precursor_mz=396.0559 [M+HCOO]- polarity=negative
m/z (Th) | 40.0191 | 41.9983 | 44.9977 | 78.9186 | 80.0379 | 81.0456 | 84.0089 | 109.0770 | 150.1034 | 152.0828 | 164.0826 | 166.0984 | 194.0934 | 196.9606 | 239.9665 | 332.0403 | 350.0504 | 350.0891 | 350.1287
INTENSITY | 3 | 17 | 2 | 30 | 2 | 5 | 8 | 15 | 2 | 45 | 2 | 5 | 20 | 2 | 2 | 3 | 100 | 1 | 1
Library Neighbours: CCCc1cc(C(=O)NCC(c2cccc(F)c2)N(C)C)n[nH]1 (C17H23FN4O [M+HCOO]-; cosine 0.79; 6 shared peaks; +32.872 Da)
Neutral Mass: 351.0582
Formula: C15H18BrN3O2
Fragments: 350.0504 C15H17BrN3O2-, 152.0828 C7H10N3O-, 78.9186 Br-
Neutral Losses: CH2O2 (formic acid from the adduct) to 350.0504
Diagnostic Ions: 78.9186 = bromide, 41.9983 = cyanate
Smiles: CCCc1cc(C(=O)NCC(O)c2cccc(Br)c2)n[nH]1
Instrument: Orbitrap ID-X, MSn scans merged into one pseudo-MS2
Collision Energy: NCE 15/20/40/60 merged
